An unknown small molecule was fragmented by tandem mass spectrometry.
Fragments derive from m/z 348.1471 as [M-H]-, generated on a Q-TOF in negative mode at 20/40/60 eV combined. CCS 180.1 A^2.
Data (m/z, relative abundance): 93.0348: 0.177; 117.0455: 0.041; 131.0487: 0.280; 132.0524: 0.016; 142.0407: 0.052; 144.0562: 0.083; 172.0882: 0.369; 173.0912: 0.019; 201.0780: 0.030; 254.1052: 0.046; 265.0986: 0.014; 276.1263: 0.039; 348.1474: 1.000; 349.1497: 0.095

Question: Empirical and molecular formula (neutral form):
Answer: C19H19N5O2
Question: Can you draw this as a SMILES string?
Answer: CC(Oc1ccccc1)C(=O)Nc1ccccc1-c1nnnn1C1CC1
Question: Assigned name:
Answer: N-[2-(1-cyclopropyl-1H-1,2,3,4-tetrazol-5-yl)phenyl]-2-phenoxypropanamide
